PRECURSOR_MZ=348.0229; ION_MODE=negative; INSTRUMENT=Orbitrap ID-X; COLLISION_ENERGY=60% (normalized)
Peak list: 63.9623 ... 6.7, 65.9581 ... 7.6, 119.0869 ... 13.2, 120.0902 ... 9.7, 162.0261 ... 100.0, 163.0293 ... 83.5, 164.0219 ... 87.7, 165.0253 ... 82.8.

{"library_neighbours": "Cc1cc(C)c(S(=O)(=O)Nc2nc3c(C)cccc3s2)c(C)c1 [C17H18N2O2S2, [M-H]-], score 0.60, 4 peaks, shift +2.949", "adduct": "[M+Cl]-", "formula": "C12H9F6NO2", "precursor_ion": "C12H9ClF6NO2-"}
